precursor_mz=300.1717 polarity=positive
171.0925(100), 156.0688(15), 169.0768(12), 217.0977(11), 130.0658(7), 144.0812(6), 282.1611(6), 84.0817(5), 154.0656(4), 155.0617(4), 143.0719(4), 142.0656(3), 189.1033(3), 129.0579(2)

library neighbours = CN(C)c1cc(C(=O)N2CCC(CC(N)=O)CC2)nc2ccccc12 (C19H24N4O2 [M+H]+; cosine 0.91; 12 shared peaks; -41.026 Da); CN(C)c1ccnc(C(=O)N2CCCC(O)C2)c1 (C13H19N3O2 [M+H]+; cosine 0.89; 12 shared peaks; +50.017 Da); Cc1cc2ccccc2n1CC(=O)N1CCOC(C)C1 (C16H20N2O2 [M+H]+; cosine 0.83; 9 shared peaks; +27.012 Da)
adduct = [M+H]+
formula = C17H21N3O2
neutral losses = H2O (water) to 282.1611
smiles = CN(C)c1cc(C(=O)N2CCCC2CO)nc2ccccc12
name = [(2S)-1-[4-(dimethylamino)quinoline-2-carbonyl]pyrrolidin-2-yl]methanol
instrument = Bruker timsTOF Pro 2
collision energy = 40 eV
